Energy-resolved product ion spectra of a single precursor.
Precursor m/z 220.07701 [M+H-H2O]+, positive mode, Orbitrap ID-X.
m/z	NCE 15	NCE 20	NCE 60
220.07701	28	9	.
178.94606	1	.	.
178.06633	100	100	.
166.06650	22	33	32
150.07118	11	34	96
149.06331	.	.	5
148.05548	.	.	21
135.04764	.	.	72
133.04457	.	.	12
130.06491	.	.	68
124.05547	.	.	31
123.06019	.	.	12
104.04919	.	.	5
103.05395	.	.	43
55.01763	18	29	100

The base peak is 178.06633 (C10H9FNO+) when the collision energy is low and 55.01763 (C3H3O+) when it is high.
1. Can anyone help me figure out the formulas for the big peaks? 178.06633 C10H9FNO+; 166.06650 C9H9FNO+; 150.07118 C9H9FN+; 148.05548 C9H7FN+; 135.04764 C8H6FN+; 133.04457 C9H6F+; 130.06491 C9H8N+; 124.05547 C7H7FN+
2. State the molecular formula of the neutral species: C12H12FNO3
3. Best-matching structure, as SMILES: O=C(O)CCN1C(=O)CCc2cc(F)ccc21
